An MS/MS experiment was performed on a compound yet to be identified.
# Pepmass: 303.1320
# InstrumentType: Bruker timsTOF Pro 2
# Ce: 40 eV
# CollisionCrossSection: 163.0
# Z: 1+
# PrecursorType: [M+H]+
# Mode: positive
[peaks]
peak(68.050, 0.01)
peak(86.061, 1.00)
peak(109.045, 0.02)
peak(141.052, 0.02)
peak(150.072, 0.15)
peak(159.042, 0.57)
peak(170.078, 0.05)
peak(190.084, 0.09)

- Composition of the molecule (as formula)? C14H17F3N2O2
- Functional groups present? amide, secondary amine, benzene ring, morpholine, trifluoromethyl
- Best-matching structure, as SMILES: CN(Cc1ccccc1C(F)(F)F)C(=O)C1COCCN1
